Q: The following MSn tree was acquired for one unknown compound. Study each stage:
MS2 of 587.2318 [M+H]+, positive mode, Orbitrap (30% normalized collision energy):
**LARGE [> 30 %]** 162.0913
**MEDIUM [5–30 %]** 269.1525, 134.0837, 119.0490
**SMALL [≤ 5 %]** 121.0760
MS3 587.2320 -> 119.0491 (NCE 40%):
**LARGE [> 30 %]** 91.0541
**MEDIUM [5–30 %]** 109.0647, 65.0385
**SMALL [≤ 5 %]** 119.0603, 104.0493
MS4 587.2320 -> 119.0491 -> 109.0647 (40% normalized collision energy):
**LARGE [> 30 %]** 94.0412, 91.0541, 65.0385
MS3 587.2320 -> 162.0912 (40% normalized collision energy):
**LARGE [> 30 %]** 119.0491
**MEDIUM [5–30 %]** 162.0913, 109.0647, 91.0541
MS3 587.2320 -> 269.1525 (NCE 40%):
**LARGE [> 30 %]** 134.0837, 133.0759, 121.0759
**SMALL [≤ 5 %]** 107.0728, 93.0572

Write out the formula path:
C32H35N4O5S+ -(C24H28N4O4S)-> C8H7O+
C32H35N4O5S+ -(C22H23N3O4S)-> C10H12NO+
Write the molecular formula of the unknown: C32H34N4O5S
Putative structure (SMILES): COc1ccc(-c2cccc(C(=O)N(C)C)c2)cc1S(=O)(=O)Nc1cccc(NCCNC(=O)c2cccc(C)c2)c1
Molecule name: Orexin 2 Receptor Agonist
